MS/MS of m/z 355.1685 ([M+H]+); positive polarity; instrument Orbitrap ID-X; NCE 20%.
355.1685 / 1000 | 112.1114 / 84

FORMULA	C17H26N2O4S
FRAGMENTS	112.1114 C7H14N+
SMILES	CCN1CCCC1CNC(=O)c1cc(S(=O)(=O)CC)ccc1OC
NAME	Sultopride
